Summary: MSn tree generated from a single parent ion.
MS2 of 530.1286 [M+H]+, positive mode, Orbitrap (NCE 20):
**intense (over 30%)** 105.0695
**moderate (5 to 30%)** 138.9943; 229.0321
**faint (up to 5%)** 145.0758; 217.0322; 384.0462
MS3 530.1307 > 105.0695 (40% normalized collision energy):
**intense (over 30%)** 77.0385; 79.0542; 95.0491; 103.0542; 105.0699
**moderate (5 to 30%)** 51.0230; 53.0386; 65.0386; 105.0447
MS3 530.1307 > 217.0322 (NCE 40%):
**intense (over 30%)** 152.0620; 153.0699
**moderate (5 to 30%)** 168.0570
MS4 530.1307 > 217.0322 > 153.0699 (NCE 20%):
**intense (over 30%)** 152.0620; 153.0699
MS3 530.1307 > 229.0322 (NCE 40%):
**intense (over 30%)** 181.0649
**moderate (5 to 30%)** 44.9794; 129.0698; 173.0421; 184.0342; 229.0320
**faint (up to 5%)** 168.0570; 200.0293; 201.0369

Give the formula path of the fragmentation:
C29H25ClN3O3S+ -(C21H16ClN3O3S)-> C8H9+
C29H25ClN3O3S+ -(C17H16ClN3O)-> C12H9O2S+ -(O2S)-> C12H9+
C29H25ClN3O3S+ -(C16H16ClN3O)-> C13H9O2S+
Candidate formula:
C29H24ClN3O3S
SMILES:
Cc1ccc(CN(Cc2ccc(-c3ccccc3S(=O)(=O)NC#N)cc2)C(=O)c2ccccc2Cl)cc1
